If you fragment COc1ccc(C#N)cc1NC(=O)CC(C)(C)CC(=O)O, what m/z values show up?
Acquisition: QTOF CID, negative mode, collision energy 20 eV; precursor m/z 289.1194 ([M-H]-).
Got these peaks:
peak	m/z	Relative	assignment
1	97.0663	15	C6H9O-
2	132.0330	62	C7H4N2O-
3	141.0557	30	C7H9O3-
4	147.0563	100	C8H7N2O-
5	157.0401	4	C9H5N2O-
6	197.0716	2	C12H9N2O-
7	213.1034	50	C13H13N2O-
8	245.1298	19	C14H17N2O2-
9	257.0935	23	C14H13N2O3-
10	271.1095	4	C15H15N2O3-
11	289.1198	92	C15H17N2O4-
Collision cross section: 168.2
